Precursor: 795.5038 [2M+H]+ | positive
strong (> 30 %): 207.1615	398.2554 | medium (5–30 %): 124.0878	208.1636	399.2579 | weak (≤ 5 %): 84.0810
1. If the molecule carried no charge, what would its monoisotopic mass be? 397.2478
2. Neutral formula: C22H31N5O2
3. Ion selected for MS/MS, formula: C44H63N10O4+
4. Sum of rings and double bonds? 10
5. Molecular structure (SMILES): C1CCCn2c1nnc2C1CCCCN1C(=O)NCCc1ccccc1OCC
6. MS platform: Bruker timsTOF Pro 2
7. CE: 40 eV
8. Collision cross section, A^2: 279.7
